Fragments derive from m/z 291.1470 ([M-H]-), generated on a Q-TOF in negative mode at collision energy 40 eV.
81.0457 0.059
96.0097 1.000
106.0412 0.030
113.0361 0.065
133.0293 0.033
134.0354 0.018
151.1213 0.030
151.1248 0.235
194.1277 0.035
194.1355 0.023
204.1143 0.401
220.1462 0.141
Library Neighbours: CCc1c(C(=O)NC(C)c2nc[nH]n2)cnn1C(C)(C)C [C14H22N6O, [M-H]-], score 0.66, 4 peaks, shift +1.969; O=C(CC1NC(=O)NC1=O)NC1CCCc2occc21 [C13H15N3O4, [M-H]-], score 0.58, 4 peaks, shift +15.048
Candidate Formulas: C14H20N4O3 (+2.5 ppm), C12H17FN8 (-6.0 ppm), C8H21N8O2P (+6.1 ppm), C14H20F4N2 (-6.8 ppm), C9H18F2N8O (-9.9 ppm); 15 CHNOPSFCl formulas within 10 ppm
Formula: C14H20N4O3
Precursor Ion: C14H19N4O3-
Fragments: 204.1143 C11H14N3O-; 151.1248 C9H15N2-; 96.0097 C4H2NO2-
Rdbe: 7
Smiles: CC(C)CCn1ncc(C(=O)NC2CC(=O)NC2=O)c1C
